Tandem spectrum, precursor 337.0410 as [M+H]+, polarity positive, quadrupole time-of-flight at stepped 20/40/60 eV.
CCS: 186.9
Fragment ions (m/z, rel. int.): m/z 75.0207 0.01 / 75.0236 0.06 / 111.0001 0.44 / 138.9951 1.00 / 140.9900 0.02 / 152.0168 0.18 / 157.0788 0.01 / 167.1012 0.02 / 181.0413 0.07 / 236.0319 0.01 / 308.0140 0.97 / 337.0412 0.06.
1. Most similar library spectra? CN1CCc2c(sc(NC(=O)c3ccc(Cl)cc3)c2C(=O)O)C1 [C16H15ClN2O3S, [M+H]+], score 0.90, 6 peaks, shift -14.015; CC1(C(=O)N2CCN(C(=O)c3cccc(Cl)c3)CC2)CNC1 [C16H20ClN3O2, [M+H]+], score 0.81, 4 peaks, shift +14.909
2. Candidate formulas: C15H13ClN2O3S (+0.5 ppm), C19H10FO3P (-4.3 ppm), C13H9F5N2OS (-5.5 ppm), C13H10ClFN6S (-6.8 ppm), C11H9ClN8OS (+8.5 ppm); 119 CHNOPSFCl formulas within 10 ppm
3. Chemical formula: C15H13ClN2O3S
4. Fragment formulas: 308.0140 C14H11ClNO3S+, 152.0168 C7H6NOS+, 138.9951 C7H4ClO+, 111.0001 C6H4Cl+, 75.0236 C6H3+
5. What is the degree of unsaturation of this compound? 10
6. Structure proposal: O=C(Nc1sc2c(c1C(=O)O)CCNC2)c1ccc(Cl)cc1
